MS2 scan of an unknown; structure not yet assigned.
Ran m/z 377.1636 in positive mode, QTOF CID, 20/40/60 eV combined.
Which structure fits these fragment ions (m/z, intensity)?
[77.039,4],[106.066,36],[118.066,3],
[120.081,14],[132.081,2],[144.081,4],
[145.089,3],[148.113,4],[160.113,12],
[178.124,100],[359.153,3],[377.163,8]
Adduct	[M+H]+
Formula	C20H25ClN2O3
Groups	amide; alcohol; methoxy; aniline nitrogen; benzene ring; aryl chloride
Smiles	CCC(O)CN(CC(=O)Nc1cc(C)c(Cl)cc1OC)c1ccccc1
